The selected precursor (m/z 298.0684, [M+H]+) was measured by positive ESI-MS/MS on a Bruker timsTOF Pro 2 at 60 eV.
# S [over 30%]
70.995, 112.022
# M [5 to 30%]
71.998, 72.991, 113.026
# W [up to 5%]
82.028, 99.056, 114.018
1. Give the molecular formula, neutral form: C12H15N3O2S2
2. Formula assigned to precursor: C12H16N3O2S2+
3. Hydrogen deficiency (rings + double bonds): 7
4. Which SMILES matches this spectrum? Cc1cc(NC(=O)C(C)SCc2csc(C)n2)on1
5. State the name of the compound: N-(3-methyl-1,2-oxazol-5-yl)-2-{[(2-methyl-1,3-thiazol-4-yl)methyl]sulfanyl}propanamide
